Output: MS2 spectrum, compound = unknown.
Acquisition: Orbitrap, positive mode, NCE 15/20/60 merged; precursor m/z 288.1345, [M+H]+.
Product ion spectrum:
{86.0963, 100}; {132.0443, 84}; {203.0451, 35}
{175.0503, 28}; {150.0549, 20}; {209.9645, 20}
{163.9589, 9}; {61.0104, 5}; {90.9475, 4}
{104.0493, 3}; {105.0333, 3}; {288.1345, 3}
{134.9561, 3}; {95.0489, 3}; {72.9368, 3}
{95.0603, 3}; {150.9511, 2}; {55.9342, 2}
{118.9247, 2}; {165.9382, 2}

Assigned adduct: [M+H]+. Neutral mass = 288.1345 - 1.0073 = 287.1272 Da.
14 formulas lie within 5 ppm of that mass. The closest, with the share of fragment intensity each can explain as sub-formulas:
C15H17N3O3 +0.8 ppm, 84%
C8H17N9OS -1.6 ppm, 61%
C9H18N7O2P +4.4 ppm, 65%
C15H17N3O3 was retained as the molecular formula: +0.8 ppm, RDBE 9, best fragment agreement.
Product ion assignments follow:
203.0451 C10H7N2O3+, loss of piperidine (C5H11N)
175.0503 C9H7N2O2+, loss of C6H11NO
86.0963 C5H12N+, loss of C10H6N2O3
Bond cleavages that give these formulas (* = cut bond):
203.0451 *C(=O)Cn1c(=O)[nH]c(=O)c2ccccc21
175.0503 *Cn1c(=O)[nH]c(=O)c2ccccc21
86.0963 *N1CCCCC1
Record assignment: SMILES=O=C(Cn1c(=O)[nH]c(=O)c2ccccc21)N1CCCCC1; formula=C15H17N3O3
